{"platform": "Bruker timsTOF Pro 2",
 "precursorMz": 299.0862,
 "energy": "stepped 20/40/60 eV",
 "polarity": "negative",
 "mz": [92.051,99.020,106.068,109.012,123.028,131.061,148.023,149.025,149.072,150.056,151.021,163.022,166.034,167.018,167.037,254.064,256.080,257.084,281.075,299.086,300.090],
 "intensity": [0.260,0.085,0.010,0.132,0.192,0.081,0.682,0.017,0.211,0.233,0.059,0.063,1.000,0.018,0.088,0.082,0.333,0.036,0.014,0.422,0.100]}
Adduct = [M-H]-
Neutral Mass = 300.0932
Precursor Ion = C16H15N2O2S-
Formula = C16H16N2O2S
Name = 2-{[4-methyl-2-(phenylsulfanyl)phenyl]formamido}acetamide
Smiles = Cc1ccc(C(=O)NCC(N)=O)c(Sc2ccccc2)c1
